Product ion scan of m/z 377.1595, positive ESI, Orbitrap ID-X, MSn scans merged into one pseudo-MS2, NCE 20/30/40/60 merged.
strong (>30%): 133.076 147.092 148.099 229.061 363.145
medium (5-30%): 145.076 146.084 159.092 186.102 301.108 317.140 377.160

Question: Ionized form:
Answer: [M+H]+
Question: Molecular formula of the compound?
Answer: C21H20N4O3
Question: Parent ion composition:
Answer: C21H21N4O3+
Question: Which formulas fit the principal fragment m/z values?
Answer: 363.145 C20H19N4O3+, 317.140 C19H17N4O+, 229.061 C12H9N2O3+, 159.092 C10H11N2+, 148.099 C9H12N2+, 147.092 C9H11N2+, 145.076 C9H9N2+, 133.076 C8H9N2+
Question: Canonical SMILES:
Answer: COC(=O)c1cc(C(=O)N2CCN(C)c3ccccc32)n(-c2ccccc2)n1
